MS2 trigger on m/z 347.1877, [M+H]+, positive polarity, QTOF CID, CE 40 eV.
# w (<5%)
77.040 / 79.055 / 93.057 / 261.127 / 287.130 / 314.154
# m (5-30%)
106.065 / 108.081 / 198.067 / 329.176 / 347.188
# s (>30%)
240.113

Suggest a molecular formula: C21H22N4O
Output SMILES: CCc1cccc(C(=O)Nc2ccccc2-c2ncc3n2CCCC3)n1
